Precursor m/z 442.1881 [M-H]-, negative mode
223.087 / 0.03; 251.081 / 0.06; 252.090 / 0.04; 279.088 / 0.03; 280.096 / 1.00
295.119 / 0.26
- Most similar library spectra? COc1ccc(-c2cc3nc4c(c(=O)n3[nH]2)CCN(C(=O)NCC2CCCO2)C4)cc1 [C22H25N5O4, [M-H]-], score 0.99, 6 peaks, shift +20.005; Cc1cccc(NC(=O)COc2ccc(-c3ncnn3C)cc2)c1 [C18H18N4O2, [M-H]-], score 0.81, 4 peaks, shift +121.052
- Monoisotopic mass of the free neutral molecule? 443.1957
- Candidate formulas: C25H25N5O3 (-0.8 ppm), C20H34ClN5S2 (+2.2 ppm), C15H26ClF4N9 (+4.0 ppm), C19H30ClN5O5 (+4.1 ppm), C16H31ClF5N3O3 (-4.6 ppm); 68 CHNOPSFCl formulas within 5 ppm
- Empirical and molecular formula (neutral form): C25H25N5O3
- Proposed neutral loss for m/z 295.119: C9H9NO
- Structure, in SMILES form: COc1ccc(-c2cc3nc4c(c(=O)n3[nH]2)CCN(C(=O)Nc2ccc(C)cc2C)C4)cc1
- MS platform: Orbitrap ID-X
- Collision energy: NCE 60
